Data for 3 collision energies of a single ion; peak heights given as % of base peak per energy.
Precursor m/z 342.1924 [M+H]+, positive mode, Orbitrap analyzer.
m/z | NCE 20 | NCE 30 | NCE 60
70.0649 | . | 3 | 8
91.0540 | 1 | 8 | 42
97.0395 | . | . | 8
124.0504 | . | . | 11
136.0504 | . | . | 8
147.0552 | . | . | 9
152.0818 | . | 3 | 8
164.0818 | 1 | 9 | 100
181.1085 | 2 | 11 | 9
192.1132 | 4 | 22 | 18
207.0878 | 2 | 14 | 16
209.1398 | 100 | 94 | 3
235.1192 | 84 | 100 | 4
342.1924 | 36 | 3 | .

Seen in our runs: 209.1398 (C10H17N4O+) tops the low-energy scan, 164.0818 (C8H10N3O+) tops the high-energy scan.
Fragments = 235.1192 C11H15N4O2+; 209.1398 C10H17N4O+; 207.0878 C9H11N4O2+; 192.1132 C10H14N3O+; 181.1085 C8H13N4O+; 164.0818 C8H10N3O+; 124.0504 C5H6N3O+; 91.0540 C7H7+
Formula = C18H23N5O2
Name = 1-BENZYL-3-[1-(3-ETHOXYPYRAZIN-2-YL)PYRROLIDIN-3-YL]UREA
Smiles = CCOc1nccnc1N1CCC(NC(=O)NCc2ccccc2)C1
